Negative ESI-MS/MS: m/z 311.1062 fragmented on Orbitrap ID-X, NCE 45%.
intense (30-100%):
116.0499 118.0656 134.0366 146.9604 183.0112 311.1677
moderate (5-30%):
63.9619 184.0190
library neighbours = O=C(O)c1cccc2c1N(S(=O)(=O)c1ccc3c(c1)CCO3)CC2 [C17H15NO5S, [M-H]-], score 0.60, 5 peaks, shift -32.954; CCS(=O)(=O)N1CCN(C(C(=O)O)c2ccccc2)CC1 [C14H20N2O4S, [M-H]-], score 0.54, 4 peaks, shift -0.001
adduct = [M-H]-
formula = C14H20N2O4S
fragments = 134.0366 C8H6O2-, 118.0656 C8H8N-, 116.0499 C8H6N-, 63.9619 O2S-
smiles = O=C(O)c1cccc(CCNS(=O)(=O)N2CCCCC2)c1
